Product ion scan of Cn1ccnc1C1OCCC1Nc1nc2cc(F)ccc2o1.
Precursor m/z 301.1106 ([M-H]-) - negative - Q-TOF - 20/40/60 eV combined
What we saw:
Dominant, above 30% of base peak: 150.0242, 151.0318, 301.1111
Minor, below 5%: 122.0287, 130.0188
